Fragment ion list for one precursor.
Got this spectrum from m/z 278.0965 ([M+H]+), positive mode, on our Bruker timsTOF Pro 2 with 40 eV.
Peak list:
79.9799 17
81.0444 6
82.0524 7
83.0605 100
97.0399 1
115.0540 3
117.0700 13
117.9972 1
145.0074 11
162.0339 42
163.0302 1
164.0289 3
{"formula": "C13H15N3O2S", "smiles": "Cn1cc(S(=O)(=O)NC2CCc3ccccc32)cn1"}
